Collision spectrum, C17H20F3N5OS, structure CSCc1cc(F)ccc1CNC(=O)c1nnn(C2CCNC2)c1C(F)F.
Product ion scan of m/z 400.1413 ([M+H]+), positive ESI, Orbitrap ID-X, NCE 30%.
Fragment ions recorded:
MZ 70.0650 intensity 11 annotation C4H8N+
MZ 82.0650 intensity 3
MZ 123.0603 intensity 42 annotation C8H8F+
MZ 126.0912 intensity 3
MZ 159.0729 intensity 2
MZ 169.0482 intensity 100 annotation C9H10FS+
MZ 187.0678 intensity 9
MZ 322.1223 intensity 13
